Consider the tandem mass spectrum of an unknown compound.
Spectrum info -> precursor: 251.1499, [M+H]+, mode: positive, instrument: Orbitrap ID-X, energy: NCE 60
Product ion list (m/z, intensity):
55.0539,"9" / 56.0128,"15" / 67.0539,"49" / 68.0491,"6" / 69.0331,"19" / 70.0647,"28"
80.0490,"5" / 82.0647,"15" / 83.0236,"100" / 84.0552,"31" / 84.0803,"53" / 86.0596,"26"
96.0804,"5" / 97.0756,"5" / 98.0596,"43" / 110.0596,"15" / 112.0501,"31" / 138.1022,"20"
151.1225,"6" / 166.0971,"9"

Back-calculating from [M+H]+, 251.1499 - 1.0073 yields a neutral mass of 250.1426 Da.
Candidate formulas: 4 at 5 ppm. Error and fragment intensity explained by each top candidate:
C12H26OS2 +0.5 ppm, 2%
C12H18N4O2 -1.4 ppm, 100%
C7H19ClN8 +2.0 ppm, 43%
C11H22O6 +3.9 ppm, 2%
Assigning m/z 83.0236 as C3H3N2O+ works for C12H18N4O2; the same peak has no subformula in C7H19ClN8.
Given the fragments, C12H18N4O2 is the most plausible formula (-1.4 ppm; RDBE 6).
Peak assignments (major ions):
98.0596 C5H8NO+, loss of C7H11N3O
84.0803 C5H10N+, loss of C7H9N3O2; tetrahydropyridinium (piperidine type)
84.0552 C3H6N3+, loss of C9H13NO2
83.0236 C3H3N2O+, loss of C9H16N2O
67.0539 C5H7+, loss of C7H12N4O2
Fragments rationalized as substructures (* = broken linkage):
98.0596 *C(*)N1CCCC1=O
84.0803 *C1CCCN(*)C1
83.0236 *c1nnc(C)o1
Final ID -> Cc1nnc(N2CCCC(N3CCCC3=O)C2)o1 | C12H18N4O2
